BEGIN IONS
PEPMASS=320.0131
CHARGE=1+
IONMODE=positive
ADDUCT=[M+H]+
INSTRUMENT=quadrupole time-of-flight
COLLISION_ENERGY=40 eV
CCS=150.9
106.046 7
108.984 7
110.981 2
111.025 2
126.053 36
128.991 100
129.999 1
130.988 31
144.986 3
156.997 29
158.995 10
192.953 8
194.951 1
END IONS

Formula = C10H10ClF4NO2S
Smiles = CN(CCC(F)(F)F)S(=O)(=O)c1cc(F)ccc1Cl
